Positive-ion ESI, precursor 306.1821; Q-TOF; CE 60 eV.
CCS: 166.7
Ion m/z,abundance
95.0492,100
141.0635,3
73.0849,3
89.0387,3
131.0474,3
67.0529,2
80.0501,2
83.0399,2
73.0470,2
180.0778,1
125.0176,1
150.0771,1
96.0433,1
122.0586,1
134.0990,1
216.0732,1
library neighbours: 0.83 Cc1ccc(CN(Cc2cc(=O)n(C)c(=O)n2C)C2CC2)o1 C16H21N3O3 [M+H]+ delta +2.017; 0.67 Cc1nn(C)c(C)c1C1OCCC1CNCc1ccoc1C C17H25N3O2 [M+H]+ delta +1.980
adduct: [M+H]+
candidate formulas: C13H24FN3O4 (-0.9 ppm), C14H28NO4P (-2.5 ppm), C16H23N3O3 (+2.9 ppm), C14H20FN7 (-5.2 ppm), C16H26ClF2N (+8.6 ppm); 16 CHNOPSFCl formulas within 10 ppm
formula: C16H23N3O3
smiles: CC(C)N(Cc1ccc(C)o1)Cc1cc(=O)n(C)c(=O)n1C
name: 1,3-dimethyl-6-({[(5-methylfuran-2-yl)methyl](propan-2-yl)amino}methyl)-1,2,3,4-tetrahydropyrimidine-2,4-dione
